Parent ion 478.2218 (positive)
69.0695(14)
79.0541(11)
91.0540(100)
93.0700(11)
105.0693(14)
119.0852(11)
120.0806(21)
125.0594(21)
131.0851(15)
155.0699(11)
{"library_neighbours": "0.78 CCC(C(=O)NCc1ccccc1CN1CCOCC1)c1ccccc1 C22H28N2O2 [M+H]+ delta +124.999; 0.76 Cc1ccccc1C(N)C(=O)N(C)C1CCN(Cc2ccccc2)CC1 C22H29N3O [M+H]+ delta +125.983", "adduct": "[M+H-H2O]+", "neutral_mass": "495.2257", "candidate_formulas": "C27H28F3N5O (+1.0 ppm), C28H33NO7 (-1.2 ppm), C17H35F2N3O11 (+2.3 ppm), C20H40ClF2NO6S (+3.6 ppm), C22H37ClF2N3O3P (+4.4 ppm); 108 CHNOPSFCl formulas within 5 ppm", "formula": "C28H33NO7", "fragments": "120.0806 C8H10N+; 119.0852 C9H11+; 105.0693 C8H9+; 91.0540 C7H7+; 69.0695 C5H9+", "diagnostic_ions": "91.0540 = benzyl/tropylium", "class": "Cytochalasans", "smiles": "CC1CC=CC2C3OC3(C)C(C)C3C(Cc4ccccc4)NC(=O)C23OC(=O)OC=CC(C)(O)C1=O", "reported_from": "Mariannaea elegans, Aspergillus flavipes, Aspergillus clavatus, Rosellinia necatrix and others", "instrument": "Orbitrap ID-X", "collision_energy": "NCE 60%"}
